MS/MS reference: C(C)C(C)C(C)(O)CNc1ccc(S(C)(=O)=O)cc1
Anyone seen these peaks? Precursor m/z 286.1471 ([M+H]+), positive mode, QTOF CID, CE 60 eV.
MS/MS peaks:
105.0576:100[C7H7N+] 104.0495:32[C7H6N+] 133.0883:28[C9H11N+] 132.0812:17[C9H10N+] 93.0582:12[C6H7N+] 76.0295:10[C6H4+] 91.0540:9[C7H7+] 78.0461:7[C6H6+] 92.0490:6[C6H6N+] 77.0387:6[C6H5+] 130.0664:6[C9H8N+] 119.0733:5[C8H9N+] 118.0660:4[C8H8N+] 76.0332:3 79.0422:3
CCS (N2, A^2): 176.2
